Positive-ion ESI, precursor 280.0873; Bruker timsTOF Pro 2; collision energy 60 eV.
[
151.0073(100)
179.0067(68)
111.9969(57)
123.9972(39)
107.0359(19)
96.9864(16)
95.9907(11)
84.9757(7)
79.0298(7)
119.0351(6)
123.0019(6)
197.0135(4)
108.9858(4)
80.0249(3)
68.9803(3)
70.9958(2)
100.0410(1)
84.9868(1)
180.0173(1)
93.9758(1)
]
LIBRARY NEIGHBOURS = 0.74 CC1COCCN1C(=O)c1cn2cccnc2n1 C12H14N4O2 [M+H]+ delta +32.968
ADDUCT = [M+H]+
FORMULA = C11H13N5O2S
FRAGMENTS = 151.0073 C5H3N4S+; 123.0019 C5H3N2S+; 108.9858 C4HN2S+; 96.9864 C3HN2S+; 95.9907 C4H2NS+; 68.9803 C3HS+
GROUPS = amide; methoxy; pyrrolidine; thiazole
SMILES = COC1CCN(C(=O)c2csc(-c3nnc[nH]3)n2)C1
